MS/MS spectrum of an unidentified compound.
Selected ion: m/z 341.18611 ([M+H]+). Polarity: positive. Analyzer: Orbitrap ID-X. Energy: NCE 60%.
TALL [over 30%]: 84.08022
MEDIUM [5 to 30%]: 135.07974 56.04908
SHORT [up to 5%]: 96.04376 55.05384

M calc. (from [M+H]+): 341.18611 - 1.0073 = 340.1788 Da
A 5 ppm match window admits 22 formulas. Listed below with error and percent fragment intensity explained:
C20H24N2O3 +0.4 ppm, 100%
C13H24N8OS -1.6 ppm, 100%
C15H25ClN6O +2.9 ppm, 100%
C17H25FN2O4 -2.9 ppm, 100%
C14H25N6O2P +3.4 ppm, 100%
Coverage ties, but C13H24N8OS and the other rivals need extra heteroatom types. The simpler C20H24N2O3 is right (+0.4 ppm; RDBE 10).
Subformula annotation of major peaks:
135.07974 C9H11O+, loss of C11H14N2O2
96.04376 C5H6NO+, loss of C15H19NO2
84.08022 C5H10N+, loss of C15H15NO3; tetrahydropyridinium (piperidine type)
56.04908 C3H6N+, loss of C17H19NO3
Bond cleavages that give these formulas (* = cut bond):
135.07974 *Cc1ccc(OC)c(C)c1
96.04376 *Oc1ccncc1
84.08022 *C1CCCN(*)C1
In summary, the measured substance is COc1ccc(CC(=O)N2CCCC(Oc3ccncc3)C2)cc1C, of composition C20H24N2O3.
Spatial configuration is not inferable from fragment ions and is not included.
